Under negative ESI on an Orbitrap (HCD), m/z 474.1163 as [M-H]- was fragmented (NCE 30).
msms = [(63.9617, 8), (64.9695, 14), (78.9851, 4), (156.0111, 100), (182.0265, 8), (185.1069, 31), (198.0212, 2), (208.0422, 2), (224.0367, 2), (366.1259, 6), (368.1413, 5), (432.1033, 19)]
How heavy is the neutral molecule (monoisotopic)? 475.1236
Top-ranked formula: C22H25N3O5S2
Best-matching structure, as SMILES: CC(=O)Nc1ccc(S(=O)(=O)C2CS(=O)(=O)CC2NCCc2c[nH]c3ccccc23)cc1
